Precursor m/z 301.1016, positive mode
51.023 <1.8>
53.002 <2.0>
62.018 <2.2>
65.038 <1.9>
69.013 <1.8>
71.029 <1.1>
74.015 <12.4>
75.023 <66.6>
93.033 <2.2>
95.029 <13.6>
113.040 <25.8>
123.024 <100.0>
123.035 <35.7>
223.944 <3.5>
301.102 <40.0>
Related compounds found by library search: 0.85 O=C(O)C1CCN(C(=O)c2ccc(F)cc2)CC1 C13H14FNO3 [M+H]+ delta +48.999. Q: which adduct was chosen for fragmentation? [M+H]+. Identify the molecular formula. C13H17FN2O3S. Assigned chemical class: Benzoic acids and derivatives. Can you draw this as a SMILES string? CS(=O)(=O)N1CCCN(C(=O)c2ccccc2F)CC1. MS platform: Orbitrap ID-X, MSn scans merged into one pseudo-MS2. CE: merged NCE 20/30/40/60.
